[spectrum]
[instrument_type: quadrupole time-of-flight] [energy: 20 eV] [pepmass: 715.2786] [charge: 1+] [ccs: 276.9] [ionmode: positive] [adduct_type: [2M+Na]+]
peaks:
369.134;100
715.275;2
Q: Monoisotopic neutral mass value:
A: 346.1441
Q: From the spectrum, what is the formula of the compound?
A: C17H19FN4O3
